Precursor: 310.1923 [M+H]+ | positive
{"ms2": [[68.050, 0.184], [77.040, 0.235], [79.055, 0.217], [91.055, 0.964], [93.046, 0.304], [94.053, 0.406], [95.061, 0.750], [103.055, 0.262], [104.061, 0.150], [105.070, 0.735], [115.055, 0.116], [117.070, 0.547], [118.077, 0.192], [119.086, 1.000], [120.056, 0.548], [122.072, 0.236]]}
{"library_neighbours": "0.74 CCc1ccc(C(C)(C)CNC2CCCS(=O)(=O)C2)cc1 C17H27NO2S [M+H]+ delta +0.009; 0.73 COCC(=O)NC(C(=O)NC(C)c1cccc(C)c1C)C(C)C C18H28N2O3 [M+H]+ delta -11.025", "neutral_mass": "309.1841", "candidate_formulas": "C17H28NO2P (-2.4 ppm), C19H23N3O (+2.9 ppm), C9H21F2N9O (+4.2 ppm), C15H29ClFNO2 (-6.7 ppm), C14H23F4N3 (+7.2 ppm); 14 CHNOPSFCl formulas within 10 ppm", "formula": "C19H23N3O", "smiles": "CC(C)Cc1cccc(C(C)C(=O)N2Cc3cncnc3C2)c1", "instrument": "Bruker timsTOF Pro 2", "collision_energy": "60 eV", "ccs": "186.0"}
